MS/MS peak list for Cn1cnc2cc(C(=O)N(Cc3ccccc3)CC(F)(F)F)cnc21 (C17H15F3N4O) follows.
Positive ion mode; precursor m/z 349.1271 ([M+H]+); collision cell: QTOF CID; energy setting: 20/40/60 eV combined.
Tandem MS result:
91.0549	11.7
132.0564	7.5
133.0643	60.7
159.0675	4.5
160.0512	4.2
162.0669	5.0
183.0609	8.5
189.0778	18.0
238.0665	6.7
257.0647	16.4
349.1276	100.0
